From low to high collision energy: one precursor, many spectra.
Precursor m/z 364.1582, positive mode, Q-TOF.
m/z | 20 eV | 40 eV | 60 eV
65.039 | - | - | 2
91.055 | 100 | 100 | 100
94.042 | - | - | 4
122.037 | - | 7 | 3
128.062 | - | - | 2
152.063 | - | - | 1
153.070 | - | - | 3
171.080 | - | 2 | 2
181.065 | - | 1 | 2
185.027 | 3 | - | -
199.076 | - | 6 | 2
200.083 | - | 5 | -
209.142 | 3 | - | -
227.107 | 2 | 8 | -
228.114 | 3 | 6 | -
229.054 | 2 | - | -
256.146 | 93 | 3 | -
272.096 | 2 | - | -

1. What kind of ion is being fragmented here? [M+H]+
2. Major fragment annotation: 91.055 C7H7+
3. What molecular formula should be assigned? C19H25NO4S
4. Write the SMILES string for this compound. CCOc1ccc(OCC)c(S(=O)(=O)N(CC)Cc2ccccc2)c1
